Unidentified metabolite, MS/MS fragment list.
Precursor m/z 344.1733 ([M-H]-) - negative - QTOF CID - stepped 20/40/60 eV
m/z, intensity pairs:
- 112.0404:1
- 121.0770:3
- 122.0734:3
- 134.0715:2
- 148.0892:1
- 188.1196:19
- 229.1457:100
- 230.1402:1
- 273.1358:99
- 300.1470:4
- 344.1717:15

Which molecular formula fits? C17H23N5O3
SMILES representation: c1onc(COC)c1C(=O)NC1CCN(c2cc(C)nc(C)n2)CC1
Chemical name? N-[1-(2,6-dimethylpyrimidin-4-yl)piperidin-4-yl]-3-(methoxymethyl)-1,2-oxazole-4-carboxamide
